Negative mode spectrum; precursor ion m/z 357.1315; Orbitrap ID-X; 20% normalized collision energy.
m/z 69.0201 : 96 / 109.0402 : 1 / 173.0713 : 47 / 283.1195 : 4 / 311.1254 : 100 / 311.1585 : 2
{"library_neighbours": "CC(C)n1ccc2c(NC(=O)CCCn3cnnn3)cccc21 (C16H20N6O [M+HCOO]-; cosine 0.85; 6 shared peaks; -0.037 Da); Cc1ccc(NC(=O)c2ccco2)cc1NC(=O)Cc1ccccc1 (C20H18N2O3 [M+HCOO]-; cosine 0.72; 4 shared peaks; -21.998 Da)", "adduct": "[M+HCOO]-", "formula": "C15H16N6O2", "fragments": "311.1254 C15H15N6O2-; 173.0713 C10H9N2O-; 69.0201 CHN4-", "smiles": "Cc1cc(=O)[nH]c2cc(NC(=O)CCCn3cnnn3)ccc12"}
